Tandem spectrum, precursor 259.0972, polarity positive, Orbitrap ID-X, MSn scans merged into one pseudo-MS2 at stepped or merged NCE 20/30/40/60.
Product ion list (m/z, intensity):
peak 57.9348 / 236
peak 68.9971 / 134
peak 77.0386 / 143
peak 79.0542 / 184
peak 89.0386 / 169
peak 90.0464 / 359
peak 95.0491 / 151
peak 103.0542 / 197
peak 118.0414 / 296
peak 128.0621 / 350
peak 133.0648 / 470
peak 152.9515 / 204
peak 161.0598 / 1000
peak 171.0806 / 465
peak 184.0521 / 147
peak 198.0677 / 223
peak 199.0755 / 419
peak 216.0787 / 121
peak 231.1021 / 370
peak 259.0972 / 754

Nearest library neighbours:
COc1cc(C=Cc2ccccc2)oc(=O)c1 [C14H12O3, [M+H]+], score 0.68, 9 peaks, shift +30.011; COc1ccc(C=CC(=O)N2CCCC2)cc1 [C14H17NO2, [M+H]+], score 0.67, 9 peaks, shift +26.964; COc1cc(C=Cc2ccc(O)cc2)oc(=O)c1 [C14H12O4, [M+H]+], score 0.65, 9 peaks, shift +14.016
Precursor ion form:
[M+H]+
Assigned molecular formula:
C15H14O4
Major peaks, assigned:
231.1021 C14H15O3+; 199.0755 C13H11O2+; 198.0677 C13H10O2+; 171.0806 C12H11O+; 133.0648 C9H9O+; 118.0414 C8H6O+; 103.0542 C8H7+; 90.0464 C7H6+
Anyone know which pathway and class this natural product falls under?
Shikimates and Phenylpropanoids > Styrylpyrones
Substructure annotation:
methoxy; benzene ring
Structure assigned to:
Yangonin
SMILES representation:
c1c(OC)cc(=O)oc1C=Cc1ccc(OC)cc1
